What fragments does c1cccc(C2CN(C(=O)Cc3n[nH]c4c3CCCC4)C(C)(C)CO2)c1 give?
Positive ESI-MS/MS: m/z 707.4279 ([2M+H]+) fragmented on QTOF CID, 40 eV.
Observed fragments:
data = [(163.088, 28), (192.139, 33), (282.161, 214), (354.219, 999)]
Collision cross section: 267.0
